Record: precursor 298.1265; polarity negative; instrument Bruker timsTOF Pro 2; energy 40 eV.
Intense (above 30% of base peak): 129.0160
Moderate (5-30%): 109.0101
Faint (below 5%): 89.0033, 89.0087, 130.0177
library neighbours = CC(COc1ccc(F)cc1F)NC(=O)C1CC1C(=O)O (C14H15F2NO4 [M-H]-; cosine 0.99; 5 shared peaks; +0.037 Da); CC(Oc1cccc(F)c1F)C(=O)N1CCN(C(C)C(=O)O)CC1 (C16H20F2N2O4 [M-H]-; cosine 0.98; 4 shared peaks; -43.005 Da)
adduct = [M-H]-
formula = C15H19F2NO3
fragments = 129.0160 C6H3F2O-
name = 2-[4-(2,4-difluorophenoxy)piperidin-1-yl]butanoic acid
smiles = CCC(C(=O)O)N1CCC(Oc2ccc(F)cc2F)CC1
